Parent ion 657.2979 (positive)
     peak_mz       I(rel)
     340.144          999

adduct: [2M+Na]+
neutral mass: 317.1540
formula: C17H20FN3O2
rdbe: 9
instrument: Bruker timsTOF Pro 2
collision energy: 60 eV
ccs: 247.4
